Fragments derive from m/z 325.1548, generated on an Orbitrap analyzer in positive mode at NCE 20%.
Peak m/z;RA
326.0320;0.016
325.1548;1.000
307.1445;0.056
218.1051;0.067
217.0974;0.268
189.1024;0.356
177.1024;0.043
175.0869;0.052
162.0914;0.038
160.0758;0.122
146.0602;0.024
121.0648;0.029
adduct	[M+H]+
neutral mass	324.1474
formula	C19H20N2O3
neutral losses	H2O (water) to 307.1445
smiles	Cc1ccc(OCC(=O)NN=C2CCOc3c(C)cccc32)cc1
name	N'-(8-methyl-2,3-dihydro-4H-chromen-4-ylidene)-2-(4-methylphenoxy)acetohydrazide
